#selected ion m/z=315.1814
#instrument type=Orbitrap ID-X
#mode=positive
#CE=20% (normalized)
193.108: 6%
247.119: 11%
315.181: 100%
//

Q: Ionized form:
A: [M+H]+
Q: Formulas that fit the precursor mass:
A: C17H22N4O2 (-0.5 ppm), C9H26N6O4S (+1.6 ppm), C16H26O6 (+3.8 ppm), C14H28F2O3S (+4.5 ppm); 16 CHNOPSFCl formulas within 5 ppm
Q: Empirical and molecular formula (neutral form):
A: C17H22N4O2
Q: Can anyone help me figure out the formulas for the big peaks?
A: 247.119 C12H15N4O2+, 193.108 C9H13N4O+
Q: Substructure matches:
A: benzene ring
Q: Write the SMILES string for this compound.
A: CCOc1ccc(Cc2n[nH]c(NC3CCCC3)nc2=O)cc1
